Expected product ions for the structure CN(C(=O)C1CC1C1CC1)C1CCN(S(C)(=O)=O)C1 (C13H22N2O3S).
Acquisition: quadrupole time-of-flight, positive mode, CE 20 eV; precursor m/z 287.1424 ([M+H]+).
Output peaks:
strong (>30%): 81.0702 179.0855 287.1430
medium (5-30%): 109.0652
weak (<5%): 79.0549 148.0438
Collision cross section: 167.8
